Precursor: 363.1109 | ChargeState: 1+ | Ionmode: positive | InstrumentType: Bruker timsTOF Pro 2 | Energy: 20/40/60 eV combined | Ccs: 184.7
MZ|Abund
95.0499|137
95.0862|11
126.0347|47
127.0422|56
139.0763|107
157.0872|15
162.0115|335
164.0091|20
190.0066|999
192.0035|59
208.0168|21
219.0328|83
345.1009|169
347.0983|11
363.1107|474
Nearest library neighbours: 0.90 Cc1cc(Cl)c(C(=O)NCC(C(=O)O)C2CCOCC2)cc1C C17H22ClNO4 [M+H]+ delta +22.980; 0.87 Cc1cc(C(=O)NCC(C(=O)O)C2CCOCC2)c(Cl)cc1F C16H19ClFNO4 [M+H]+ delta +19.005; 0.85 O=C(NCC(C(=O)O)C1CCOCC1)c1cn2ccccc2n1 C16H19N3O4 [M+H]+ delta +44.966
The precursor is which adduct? [M+H]+
Which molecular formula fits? C18H19ClN2O4
What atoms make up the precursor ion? C18H20ClN2O4+
Major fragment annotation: 345.1009 C18H18ClN2O3+, 190.0066 C10H5ClNO+, 162.0115 C9H5ClN+, 139.0763 C8H11O2+, 95.0499 C6H7O+
Translate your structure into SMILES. O=C(NCC(C(=O)O)C1CCOCC1)c1ccc(Cl)c2cccnc12
